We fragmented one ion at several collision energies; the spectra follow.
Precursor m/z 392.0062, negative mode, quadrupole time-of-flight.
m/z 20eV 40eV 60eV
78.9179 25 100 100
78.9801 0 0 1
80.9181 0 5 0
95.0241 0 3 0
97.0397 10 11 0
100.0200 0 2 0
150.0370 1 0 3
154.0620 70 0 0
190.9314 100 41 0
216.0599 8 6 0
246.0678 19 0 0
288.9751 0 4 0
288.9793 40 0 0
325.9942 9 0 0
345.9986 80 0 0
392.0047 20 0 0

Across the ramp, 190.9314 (C6H2BrF2-) is the base peak at the low end and 78.9179 (Br-) at the high end.
How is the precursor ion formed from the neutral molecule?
[M+HCOO]-
Annotate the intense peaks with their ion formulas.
345.9986 C12H11BrF2N3O2-, 288.9793 C10H8BrF2N2O-, 246.0678 C12H9FN3O2-, 190.9314 C6H2BrF2-, 154.0620 C6H8N3O2-, 97.0397 C4H5N2O-, 78.9179 Br-
Top-ranked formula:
C12H12BrF2N3O2
Canonical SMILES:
CNC(=O)NC1CN(C(=O)c2cc(F)cc(Br)c2F)C1
Any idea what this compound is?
1-[1-(3-bromo-2,5-difluorobenzoyl)azetidin-3-yl]-3-methylurea
